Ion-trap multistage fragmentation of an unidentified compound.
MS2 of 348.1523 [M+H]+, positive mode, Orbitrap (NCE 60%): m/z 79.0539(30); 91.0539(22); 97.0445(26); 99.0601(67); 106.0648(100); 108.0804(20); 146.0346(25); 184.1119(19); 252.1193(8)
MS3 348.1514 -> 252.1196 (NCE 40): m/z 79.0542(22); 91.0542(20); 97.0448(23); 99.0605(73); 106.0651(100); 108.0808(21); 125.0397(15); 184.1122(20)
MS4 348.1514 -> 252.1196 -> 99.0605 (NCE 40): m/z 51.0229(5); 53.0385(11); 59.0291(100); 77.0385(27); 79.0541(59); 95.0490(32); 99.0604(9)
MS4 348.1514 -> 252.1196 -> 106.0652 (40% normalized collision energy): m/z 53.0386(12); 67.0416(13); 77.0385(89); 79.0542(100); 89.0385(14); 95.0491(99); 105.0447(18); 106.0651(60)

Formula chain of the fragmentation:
C18H20F2N3O2+ -(C4H4N2O)-> C14H16F2NO+ -(C8H8FNO)-> C6H8F+
C18H20F2N3O2+ -(C4H4N2O)-> C14H16F2NO+ -(C7H8F2O)-> C7H8N+
{"formula": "C18H19F2N3O2", "smiles": "O=C(Nc1cccc(Cn2cccnc2=O)c1)C1CCCC(F)(F)C1"}
